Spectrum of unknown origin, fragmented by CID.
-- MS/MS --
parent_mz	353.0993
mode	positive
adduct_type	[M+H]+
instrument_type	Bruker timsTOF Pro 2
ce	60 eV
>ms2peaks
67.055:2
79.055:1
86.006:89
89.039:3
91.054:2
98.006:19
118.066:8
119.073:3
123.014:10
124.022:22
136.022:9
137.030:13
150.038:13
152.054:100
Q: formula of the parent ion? C16H21N2O3S2+. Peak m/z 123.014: C6H5NS+. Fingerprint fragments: 91.054 = benzyl/tropylium. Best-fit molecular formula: C16H20N2O3S2. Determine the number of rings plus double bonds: 8. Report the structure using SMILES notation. N(C1(c2nccs2)CCCC1)S(=O)(=O)c1cccc(COC)c1.
